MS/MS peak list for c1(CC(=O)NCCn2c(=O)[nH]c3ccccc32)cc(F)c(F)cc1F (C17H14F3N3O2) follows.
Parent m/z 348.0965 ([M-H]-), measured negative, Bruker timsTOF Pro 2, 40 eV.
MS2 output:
m/z (Th):
176.083; 171.006; 168.027; 159.057; 146.072; 146.049; 145.027; 133.041; 132.034; 125.021
Intensity:
1.000; 0.046; 0.022; 0.064; 0.021; 0.024; 0.158; 0.176; 0.073; 0.033
CCS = 177.6
